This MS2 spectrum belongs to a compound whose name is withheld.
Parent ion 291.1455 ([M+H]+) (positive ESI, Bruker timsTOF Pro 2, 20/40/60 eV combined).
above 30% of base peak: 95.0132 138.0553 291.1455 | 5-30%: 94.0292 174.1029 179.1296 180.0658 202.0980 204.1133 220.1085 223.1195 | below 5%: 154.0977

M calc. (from [M+H]+): 291.1455 - 1.0073 = 290.1382 Da
Candidate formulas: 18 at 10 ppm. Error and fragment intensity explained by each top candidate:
C14H18N4O3 +1.1 ppm, 100%
C9H19ClN8O +4.1 ppm, 100%
C12H23N2O4P -4.6 ppm, 96%
C8H19N8O2P +4.7 ppm, 100%
Rather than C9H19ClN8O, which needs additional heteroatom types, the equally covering C14H18N4O3 is selected (+1.1 ppm, RDBE 8).
With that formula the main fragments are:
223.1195 C10H15N4O2+, loss of C4H4O
180.0658 C9H10NO3+, loss of C5H9N3
138.0553 C7H8NO2+, loss of C7H11N3O
95.0132 C5H3O2+, loss of C9H16N4O
94.0292 C5H4NO+, loss of C9H15N3O2
Structural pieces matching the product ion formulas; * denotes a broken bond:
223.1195 *C(=O)N1CCOC(c2nc(CCC)n[nH]2)C1
180.0658 *C1CN(C(=O)c2ccco2)CCO1
95.0132 *C(=O)c1ccco1
Output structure CCCc1n[nH]c(C2CN(C(=O)c3ccco3)CCO2)n1, formula C14H18N4O3.
